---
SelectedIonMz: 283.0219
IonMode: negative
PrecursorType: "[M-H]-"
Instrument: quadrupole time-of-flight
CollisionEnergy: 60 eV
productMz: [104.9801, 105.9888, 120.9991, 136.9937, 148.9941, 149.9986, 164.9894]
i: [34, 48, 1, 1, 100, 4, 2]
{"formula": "C11H12N2O3S2", "smiles": "CC1(NS(=O)(=O)c2ccc3[nH]c(=O)sc3c2)CC1"}
